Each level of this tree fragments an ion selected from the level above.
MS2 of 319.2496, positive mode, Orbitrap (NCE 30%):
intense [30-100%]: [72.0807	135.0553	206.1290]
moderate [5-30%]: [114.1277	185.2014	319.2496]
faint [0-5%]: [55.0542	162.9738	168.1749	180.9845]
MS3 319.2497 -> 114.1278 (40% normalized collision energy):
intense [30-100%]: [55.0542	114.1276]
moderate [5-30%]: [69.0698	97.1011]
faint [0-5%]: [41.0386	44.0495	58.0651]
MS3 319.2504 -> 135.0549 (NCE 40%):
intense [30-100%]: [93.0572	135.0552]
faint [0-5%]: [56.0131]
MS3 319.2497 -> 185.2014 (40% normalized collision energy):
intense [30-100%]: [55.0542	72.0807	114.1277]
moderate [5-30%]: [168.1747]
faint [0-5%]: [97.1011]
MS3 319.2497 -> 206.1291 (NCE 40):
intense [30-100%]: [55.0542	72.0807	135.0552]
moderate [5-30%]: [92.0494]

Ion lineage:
C18H31N4O+ -(C11H15N3O)-> C7H16N+
C18H31N4O+ -(C11H24N2)-> C7H7N2O+
C18H31N4O+ -(C7H6N2O)-> C11H25N2+
C18H31N4O+ -(C7H15N)-> C11H16N3O+
Q: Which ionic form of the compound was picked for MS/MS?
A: [M+H]+
Q: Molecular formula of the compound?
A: C18H30N4O
Q: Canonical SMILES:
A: CC1CC(C)CN(C(C)(C)CNC(=O)NCc2cccnc2)C1
